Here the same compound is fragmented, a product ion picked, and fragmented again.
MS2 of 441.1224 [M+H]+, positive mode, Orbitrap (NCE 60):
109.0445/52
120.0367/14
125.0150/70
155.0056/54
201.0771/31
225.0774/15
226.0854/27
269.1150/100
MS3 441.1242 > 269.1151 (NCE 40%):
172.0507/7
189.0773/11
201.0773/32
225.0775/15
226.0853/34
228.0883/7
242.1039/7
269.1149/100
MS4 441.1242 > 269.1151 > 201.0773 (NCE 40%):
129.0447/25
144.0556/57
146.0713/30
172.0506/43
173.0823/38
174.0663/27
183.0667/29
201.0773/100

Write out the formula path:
C21H19ClFN6O2+ -(C8H6ClFO)-> C13H13N6O+ -(C3H4N2)-> C10H9N4O+
Formula	C21H18ClFN6O2
Class	Pyrimidines and pyrimidine derivatives
Smiles	Cn1nccc1Nc1nccc(-c2ccn(C(CO)c3ccc(Cl)c(F)c3)c(=O)c2)n1
Name	Ravoxertinib
